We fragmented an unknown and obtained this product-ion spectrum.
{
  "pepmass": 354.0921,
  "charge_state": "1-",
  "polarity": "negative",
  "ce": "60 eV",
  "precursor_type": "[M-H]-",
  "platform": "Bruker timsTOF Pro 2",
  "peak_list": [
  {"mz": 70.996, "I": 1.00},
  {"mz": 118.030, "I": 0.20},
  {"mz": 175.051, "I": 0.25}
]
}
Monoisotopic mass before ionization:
355.0991
Composition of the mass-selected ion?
C18H16N3O3S-
Note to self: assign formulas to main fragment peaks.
175.051 C9H7N2O2-, 118.030 C7H4NO-
What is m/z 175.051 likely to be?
C9H7N2O2-
Loss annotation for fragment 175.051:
C9H9NOS
Formula:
C18H17N3O3S
Note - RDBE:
12
Substructure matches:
amide, benzene ring, furan, thiazole
Inferred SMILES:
CNC(=O)c1ccccc1NC(=O)c1sc(-c2ccc(C)o2)nc1C
Assigned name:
4-methyl-N-[2-(methylcarbamoyl)phenyl]-2-(5-methylfuran-2-yl)-1,3-thiazole-5-carboxamide
